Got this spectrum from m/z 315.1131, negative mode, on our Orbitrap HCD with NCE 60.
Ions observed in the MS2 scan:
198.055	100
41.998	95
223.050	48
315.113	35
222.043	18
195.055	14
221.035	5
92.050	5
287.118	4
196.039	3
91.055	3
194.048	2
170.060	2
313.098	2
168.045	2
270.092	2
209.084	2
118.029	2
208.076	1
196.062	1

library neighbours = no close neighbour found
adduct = [M-H]-
neutral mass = 316.1212
formula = C20H16N2O2
fragments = 287.118 C19H15N2O-; 223.050 C13H7N2O2-; 195.055 C12H7N2O-; 92.050 C6H6N-; 41.998 CNO-
smiles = c1c(C)cccc1C(=O)Nc1ccc(C(=O)c2ccncc2)cc1
